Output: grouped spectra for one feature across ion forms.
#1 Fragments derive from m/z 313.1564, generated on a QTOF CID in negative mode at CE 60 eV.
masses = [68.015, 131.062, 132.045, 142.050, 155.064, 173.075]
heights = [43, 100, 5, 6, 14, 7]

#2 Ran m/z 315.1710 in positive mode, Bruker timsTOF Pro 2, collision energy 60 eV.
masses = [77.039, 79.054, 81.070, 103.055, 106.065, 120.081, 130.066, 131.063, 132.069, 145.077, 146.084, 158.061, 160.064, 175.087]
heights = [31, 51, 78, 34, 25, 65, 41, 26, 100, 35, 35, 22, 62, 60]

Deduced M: 314.1637 from 313.1564 as [M-H]-; 314.1637 from 315.1710 as [M+H]+.
1. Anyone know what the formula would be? C18H22N2O3
2. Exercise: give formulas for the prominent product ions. from the [M-H]- precursor, 173.075 C10H9N2O-; 155.064 C10H7N2-; 68.015 C3H2NO-
3. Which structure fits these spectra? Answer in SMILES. Cc1ccc(-c2ncco2)cc1NC1CCC(CC(=O)O)CC1
